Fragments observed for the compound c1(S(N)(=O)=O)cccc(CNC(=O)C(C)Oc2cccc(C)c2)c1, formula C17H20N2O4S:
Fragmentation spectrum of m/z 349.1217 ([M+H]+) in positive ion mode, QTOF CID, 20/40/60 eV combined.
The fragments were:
strong (>30%): 91.0549 [C7H7+] 135.0812 [C9H11O+] 170.0276 [C7H8NO2S+]
medium (5-30%): 77.0396 [C6H5+] 79.0549 [C6H7+] 106.0656 [C7H8N+] 115.0550 [C9H7+] 121.0654 [C8H9O+] 154.0771 182.0715 187.0549 197.0969 213.0701 241.0654 [C10H13N2O3S+] 304.1017 [C16H18NO3S+] 349.1220 [C17H21N2O4S+]
CCS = 188.4
